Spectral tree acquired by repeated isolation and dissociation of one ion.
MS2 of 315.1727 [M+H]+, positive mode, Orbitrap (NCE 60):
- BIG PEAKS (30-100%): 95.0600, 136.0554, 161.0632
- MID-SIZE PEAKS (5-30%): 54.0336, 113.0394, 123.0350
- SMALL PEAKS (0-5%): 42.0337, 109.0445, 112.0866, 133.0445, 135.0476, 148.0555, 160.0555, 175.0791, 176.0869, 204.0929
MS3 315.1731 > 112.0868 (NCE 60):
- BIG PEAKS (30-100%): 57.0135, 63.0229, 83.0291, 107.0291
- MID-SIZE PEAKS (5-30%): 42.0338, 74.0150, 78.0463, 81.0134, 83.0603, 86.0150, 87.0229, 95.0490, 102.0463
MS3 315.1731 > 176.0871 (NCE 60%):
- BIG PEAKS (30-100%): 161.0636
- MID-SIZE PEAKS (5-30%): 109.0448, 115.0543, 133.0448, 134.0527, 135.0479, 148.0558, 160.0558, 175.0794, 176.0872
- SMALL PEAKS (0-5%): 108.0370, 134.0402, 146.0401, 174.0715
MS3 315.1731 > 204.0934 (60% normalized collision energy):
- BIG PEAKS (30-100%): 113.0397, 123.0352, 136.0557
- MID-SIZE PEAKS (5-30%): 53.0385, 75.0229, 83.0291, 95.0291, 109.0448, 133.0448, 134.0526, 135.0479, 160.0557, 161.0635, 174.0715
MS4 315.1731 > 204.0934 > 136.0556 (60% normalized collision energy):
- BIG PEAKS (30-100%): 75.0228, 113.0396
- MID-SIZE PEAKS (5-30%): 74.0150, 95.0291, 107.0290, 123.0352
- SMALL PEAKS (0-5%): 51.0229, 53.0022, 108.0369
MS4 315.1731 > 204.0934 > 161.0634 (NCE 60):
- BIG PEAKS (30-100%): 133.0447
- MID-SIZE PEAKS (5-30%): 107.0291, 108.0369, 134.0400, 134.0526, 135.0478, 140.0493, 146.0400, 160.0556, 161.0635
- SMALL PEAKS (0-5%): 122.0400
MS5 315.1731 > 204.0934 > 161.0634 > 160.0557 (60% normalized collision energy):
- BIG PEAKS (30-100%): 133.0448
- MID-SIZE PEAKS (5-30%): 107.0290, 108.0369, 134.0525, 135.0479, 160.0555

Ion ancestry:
C16H20FN6+ -(C11H10FN3)-> C5H10N3+
C16H20FN6+ -(C5H9N3)-> C11H11FN3+ -(CH3N2)-> C10H8FN+ -(H)-> C10H7FN+
- Write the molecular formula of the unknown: C16H19FN6
- Structural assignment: Cc1c(C(C)NCc2cnn(C)c2)nnn1-c1ccc(F)cc1
